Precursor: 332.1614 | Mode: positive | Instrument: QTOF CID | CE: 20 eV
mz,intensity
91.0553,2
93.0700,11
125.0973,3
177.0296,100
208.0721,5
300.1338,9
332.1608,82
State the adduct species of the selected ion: [M+H]+
Monoisotopic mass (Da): 331.1532
Label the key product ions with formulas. 300.1338 C16H18N3O3+, 208.0721 C9H10N3O3+, 177.0296 C8H5N2O3+, 93.0700 C7H9+
m/z 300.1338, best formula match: C16H18N3O3+
What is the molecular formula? C17H21N3O4
Notes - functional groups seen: amide; lactam; methoxy; pyridine
Structure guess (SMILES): COC1CC(N(C)C(=O)c2cnc3c(c2)NC(=O)CO3)C12CCC2
